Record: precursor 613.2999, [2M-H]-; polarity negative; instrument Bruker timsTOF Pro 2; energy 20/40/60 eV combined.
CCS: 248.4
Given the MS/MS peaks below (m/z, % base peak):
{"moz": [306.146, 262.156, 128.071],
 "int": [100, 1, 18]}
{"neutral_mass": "307.1532", "precursor_ion": "C30H41N6O8-", "fragments": "306.146 C15H20N3O4-; 128.071 C6H10NO2-", "formula": "C15H21N3O4", "rdbe": "7", "groups": "carboxylic acid, amide, pyrrolidine", "smiles": "CC1(C(=O)O)CCN(C(=O)CCCc2nc(C3CC3)no2)C1"}
